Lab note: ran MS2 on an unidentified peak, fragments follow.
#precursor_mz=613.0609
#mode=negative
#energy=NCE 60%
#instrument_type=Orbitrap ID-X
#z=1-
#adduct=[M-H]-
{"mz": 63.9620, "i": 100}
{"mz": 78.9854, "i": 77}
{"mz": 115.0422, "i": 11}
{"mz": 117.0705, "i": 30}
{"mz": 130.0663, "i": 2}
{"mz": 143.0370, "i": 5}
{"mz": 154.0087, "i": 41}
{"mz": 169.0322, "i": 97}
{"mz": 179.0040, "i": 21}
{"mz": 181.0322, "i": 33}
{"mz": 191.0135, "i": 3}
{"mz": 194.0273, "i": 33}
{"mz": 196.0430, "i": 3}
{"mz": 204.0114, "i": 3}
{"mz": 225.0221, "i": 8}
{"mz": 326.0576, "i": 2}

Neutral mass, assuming [M-H]-: 613.0609 + 1.0073 = 614.0682 Da.
Of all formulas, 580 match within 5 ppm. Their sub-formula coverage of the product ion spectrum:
C18H23ClN6O14S 0.0 ppm, 100%
C29H24Cl2N2O7S +0.1 ppm, 100%
C26H12F2N10O5S +0.1 ppm, 100%
C34H16F2N4O2S2 -0.2 ppm, 100%
C28H15F5N4O5S -0.3 ppm, 100%
Tied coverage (C29H24Cl2N2O7S / C18H23ClN6O14S). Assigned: C29H24Cl2N2O7S | +0.1 ppm | RDBE 18
Going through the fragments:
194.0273 C9H8NO2S-, loss of C20H15Cl2NO5
181.0322 C9H9O2S-, loss of C20H14Cl2N2O5
169.0322 C8H9O2S-, loss of C21H14Cl2N2O5
78.9854 CH3O2S-, loss of C28H20Cl2N2O5
63.9620 O2S-, loss of C29H23Cl2N2O5
Output: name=Lifitegrast; formula=C29H24Cl2N2O7S; smiles=CS(=O)(=O)c1cccc(CC(NC(=O)c2c(Cl)cc3c(c2Cl)CCN(C(=O)c2ccc4ccoc4c2)C3)C(=O)O)c1
Compound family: Organic acids and derivatives > Carboxylic acids and derivatives > Amino acids, peptides, and analogues
